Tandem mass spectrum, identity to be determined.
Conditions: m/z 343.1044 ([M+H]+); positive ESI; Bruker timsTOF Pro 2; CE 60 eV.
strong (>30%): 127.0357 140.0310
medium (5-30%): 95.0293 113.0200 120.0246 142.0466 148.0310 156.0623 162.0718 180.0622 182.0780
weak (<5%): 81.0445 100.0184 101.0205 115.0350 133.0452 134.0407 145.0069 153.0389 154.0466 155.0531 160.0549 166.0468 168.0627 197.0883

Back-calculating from [M+H]+, 343.1044 - 1.0073 yields a neutral mass of 342.0971 Da.
Tolerance 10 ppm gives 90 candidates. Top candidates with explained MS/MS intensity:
C22H12F2N2 +0.8 ppm, 99%
C19H13F3N2O -2.6 ppm, 100%
C14H16F2N4O2S +2.7 ppm, 100%
No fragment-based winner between C14H16F2N4O2S and C19H13F3N2O; C14H16F2N4O2S is assigned (+2.7 ppm, RDBE 8).
Explained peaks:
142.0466 C7H6F2N+, loss of C7H11N3O2S
140.0310 C7H4F2N+, loss of C7H13N3O2S
127.0357 C7H5F2+, loss of C7H12N4O2S
120.0246 C7H3FN+, loss of C7H14FN3O2S
113.0200 C6H3F2+, loss of C8H14N4O2S
Matched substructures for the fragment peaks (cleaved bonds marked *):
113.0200 *c1ccc(F)cc1F
Candidate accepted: Cn1cc(S(=O)(=O)NC2CCN(c3ccc(F)cc3F)C2)cn1, C14H16F2N4O2S.
